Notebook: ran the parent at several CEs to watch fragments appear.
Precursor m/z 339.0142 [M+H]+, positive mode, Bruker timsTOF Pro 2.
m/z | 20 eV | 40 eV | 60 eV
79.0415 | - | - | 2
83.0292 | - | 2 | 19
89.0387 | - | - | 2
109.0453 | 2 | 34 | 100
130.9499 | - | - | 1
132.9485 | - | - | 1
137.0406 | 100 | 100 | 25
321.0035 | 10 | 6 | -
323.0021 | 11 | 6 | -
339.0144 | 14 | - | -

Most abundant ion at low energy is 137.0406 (C8H6FO+); at high energy it is 109.0453 (C7H6F+).
Q: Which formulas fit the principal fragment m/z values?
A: 321.0035 C14H11BrFN2O+; 137.0406 C8H6FO+; 109.0453 C7H6F+
Q: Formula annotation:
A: C14H12BrFN2O2
Q: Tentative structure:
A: Cc1cc(F)ccc1C(=O)Nc1cn(C)cc(Br)c1=O
